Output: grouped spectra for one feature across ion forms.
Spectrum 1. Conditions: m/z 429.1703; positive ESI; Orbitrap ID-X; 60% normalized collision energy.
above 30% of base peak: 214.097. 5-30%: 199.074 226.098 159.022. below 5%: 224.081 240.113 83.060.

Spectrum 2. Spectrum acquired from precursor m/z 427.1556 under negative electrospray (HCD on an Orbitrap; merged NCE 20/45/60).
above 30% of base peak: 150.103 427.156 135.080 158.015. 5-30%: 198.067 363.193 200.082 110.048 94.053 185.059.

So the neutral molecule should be 428.1630 from 429.1703 as [M+H]+; 428.1629 from 427.1556 as [M-H]-.
Formula: C20H24N6O3S
Fragments: from the [M+H]+ precursor, 240.113 C14H14N3O+; 226.098 C13H12N3O+; 214.097 C12H12N3O+; 159.022 C5H7N2O2S+; 83.060 C4H7N2+
Smiles: c1(-c2ccc(N3CC(N(C)S(=O)(=O)c4c(C)n[nH]c4C)C3)nn2)ccccc1OC
